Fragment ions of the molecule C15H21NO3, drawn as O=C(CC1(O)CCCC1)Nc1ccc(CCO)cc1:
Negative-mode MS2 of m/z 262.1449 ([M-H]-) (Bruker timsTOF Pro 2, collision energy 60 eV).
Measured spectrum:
strong (over 30%) at m/z 118.066; 136.076.
medium (5 to 30%) at m/z 92.051.
